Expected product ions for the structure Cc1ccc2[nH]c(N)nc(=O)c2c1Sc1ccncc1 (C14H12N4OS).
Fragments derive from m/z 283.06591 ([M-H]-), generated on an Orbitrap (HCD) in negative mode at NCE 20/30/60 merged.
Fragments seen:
#m/z	相対強度	帰属
189.01217	100	C9H5N2OS-
110.00652	27	C5H4NS-
283.06471	25	C14H11N4OS-
161.01742	21	C8H5N2S-
240.05924	20	C13H10N3S-
118.04068	13
57.97521	11
162.02522	11	C8H6N2S-
134.00655	2
